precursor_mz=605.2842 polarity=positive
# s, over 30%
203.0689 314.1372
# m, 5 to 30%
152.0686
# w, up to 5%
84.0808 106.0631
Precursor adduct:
[2M+Na]+
Elemental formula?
C16H21NO4
Which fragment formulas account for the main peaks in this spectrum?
314.1372 C16H21NNaO4+; 152.0686 C6H11NNaO2+; 106.0631 C5H9NNa+
Structure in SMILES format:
COc1ccc(CCC(=O)N2CCCCC2C(=O)O)cc1
MS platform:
Bruker timsTOF Pro 2
Collision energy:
60 eV
Collision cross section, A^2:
221.8
